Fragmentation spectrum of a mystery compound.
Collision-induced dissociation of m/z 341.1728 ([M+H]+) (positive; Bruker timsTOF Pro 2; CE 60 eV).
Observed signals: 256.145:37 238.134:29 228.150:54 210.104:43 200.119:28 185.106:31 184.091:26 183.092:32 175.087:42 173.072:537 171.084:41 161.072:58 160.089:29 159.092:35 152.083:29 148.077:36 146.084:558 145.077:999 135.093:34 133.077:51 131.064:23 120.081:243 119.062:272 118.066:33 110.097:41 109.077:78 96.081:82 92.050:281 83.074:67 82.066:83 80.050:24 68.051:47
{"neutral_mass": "340.1648", "precursor_ion": "C17H21N6O2+", "fragments": "173.072 C10H9N2O+, 161.072 C9H9N2O+, 146.084 C9H10N2+, 145.077 C9H9N2+, 119.062 C7H7N2+, 96.081 C6H10N+, 83.074 C5H9N+, 82.066 C5H8N+", "formula": "C17H20N6O2", "rdbe": "11", "smiles": "Cc1ccc2nc(CN3CCCCC3c3nc(=O)[nH][nH]3)cc(=O)n2c1", "name": "5-[1-({7-methyl-4-oxo-4H-pyrido[1,2-a]pyrimidin-2-yl}methyl)piperidin-2-yl]-2,3-dihydro-1H-1,2,4-triazol-3-one"}
